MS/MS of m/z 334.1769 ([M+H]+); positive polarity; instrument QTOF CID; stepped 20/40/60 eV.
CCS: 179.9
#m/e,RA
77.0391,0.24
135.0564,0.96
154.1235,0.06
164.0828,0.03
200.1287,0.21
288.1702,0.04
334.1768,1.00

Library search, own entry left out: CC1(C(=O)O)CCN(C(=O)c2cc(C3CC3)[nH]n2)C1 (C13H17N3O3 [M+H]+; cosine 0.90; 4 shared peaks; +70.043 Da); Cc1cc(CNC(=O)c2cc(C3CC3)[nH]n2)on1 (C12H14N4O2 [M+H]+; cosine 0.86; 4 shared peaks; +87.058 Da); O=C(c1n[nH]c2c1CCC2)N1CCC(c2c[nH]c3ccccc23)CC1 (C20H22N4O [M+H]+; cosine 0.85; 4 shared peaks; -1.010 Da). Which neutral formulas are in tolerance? C17H23N3O4 (+2.3 ppm), C15H20FN7O (-5.1 ppm), C17H26ClF2NO (+7.6 ppm); 32 CHNOPSFCl formulas within 10 ppm. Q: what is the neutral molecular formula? C17H23N3O4. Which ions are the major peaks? 200.1287 C10H18NO3+, 135.0564 C7H7N2O+, 77.0391 C6H5+. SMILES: O=C(O)C1CCC(C2CCN(C(=O)c3cc(C4CC4)[nH]n3)CC2)O1.
